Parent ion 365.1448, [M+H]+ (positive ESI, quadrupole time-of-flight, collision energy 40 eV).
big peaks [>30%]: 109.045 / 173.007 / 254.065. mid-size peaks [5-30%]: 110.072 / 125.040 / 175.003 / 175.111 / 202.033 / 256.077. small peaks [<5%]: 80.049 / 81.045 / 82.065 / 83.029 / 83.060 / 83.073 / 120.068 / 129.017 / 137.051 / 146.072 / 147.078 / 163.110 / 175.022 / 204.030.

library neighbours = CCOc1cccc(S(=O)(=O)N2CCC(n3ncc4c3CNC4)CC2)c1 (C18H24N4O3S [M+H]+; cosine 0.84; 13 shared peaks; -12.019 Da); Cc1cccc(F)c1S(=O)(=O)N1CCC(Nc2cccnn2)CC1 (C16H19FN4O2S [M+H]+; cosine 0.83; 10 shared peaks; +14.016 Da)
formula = C17H21FN4O2S
fragments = 254.065 C12H13FNO2S+; 202.033 C8H9FNO2S+; 173.007 C7H6FO2S+; 109.045 C7H6F+; 82.065 C5H8N+; 80.049 C5H6N+
diagnostic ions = 109.045 = fluorobenzyl
rdbe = 9
smiles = Cc1cccc(S(=O)(=O)N2CCC(n3ncc4c3CNC4)CC2)c1F
name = 1-(2-fluoro-3-methylbenzenesulfonyl)-4-{1H,4H,5H,6H-pyrrolo[3,4-c]pyrazol-1-yl}piperidine
